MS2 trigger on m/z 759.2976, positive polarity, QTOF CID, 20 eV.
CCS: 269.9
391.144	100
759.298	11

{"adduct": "[2M+Na]+", "formula": "C21H21FN2O3"}
